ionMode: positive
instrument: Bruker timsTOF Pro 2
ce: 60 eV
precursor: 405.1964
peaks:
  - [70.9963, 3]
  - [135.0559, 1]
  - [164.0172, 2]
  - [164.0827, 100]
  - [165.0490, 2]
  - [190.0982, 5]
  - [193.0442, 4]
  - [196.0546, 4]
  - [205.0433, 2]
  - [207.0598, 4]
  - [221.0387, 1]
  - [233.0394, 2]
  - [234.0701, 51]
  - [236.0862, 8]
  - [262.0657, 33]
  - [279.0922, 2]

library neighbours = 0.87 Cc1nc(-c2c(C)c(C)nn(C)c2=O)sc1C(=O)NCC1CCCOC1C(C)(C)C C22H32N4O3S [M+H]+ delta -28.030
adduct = [M+H]+
formula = C20H28N4O3S
fragments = 236.0862 C11H14N3OS+; 234.0701 C11H12N3OS+; 207.0598 C10H11N2OS+; 193.0442 C9H9N2OS+
smiles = Cc1nc(-c2c(C)c(C)nn(C)c2=O)sc1C(=O)NCC(O)C1CCCCC1
